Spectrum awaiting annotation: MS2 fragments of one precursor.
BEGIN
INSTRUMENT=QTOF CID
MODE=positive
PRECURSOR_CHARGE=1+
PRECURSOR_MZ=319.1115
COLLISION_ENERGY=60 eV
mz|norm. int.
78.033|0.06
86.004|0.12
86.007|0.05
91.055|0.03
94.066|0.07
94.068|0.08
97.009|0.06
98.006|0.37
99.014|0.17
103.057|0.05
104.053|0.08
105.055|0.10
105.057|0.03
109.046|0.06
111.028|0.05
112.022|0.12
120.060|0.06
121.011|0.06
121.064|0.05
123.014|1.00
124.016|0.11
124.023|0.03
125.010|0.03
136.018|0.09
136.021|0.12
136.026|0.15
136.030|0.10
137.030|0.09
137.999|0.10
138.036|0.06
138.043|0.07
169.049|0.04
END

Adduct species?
[M+H]+
Assign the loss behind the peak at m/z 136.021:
C9H13NO3
What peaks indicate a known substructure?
91.055 = benzyl/tropylium
Formula:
C16H18N2O3S
Inferred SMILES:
O=C(NCCc1cccc(O)c1)c1cnc(C2CCCO2)s1
